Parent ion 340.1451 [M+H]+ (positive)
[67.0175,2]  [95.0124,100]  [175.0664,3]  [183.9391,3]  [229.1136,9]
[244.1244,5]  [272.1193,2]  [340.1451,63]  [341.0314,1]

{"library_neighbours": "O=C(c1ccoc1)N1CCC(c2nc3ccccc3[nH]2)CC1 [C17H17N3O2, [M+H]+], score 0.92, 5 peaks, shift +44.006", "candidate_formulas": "C19H18FN3O2 (-1.4 ppm), C22H17N3O (+2.0 ppm), C16H19F2N3O3 (-4.8 ppm); 27 CHNOPSFCl formulas within 5 ppm", "formula": "C19H18FN3O2", "fragments": "244.1244 C14H15FN3+; 229.1136 C14H14FN2+; 95.0124 C5H3O2+", "smiles": "O=C(c1ccoc1)N1CCCC(c2cc(-c3ccc(F)cc3)n[nH]2)C1", "name": "3-[3-(4-FLUOROPHENYL)-1H-PYRAZOL-5-YL]-1-(FURAN-3-CARBONYL)PIPERIDINE", "instrument": "Orbitrap ID-X", "collision_energy": "merged NCE 20/45/60"}
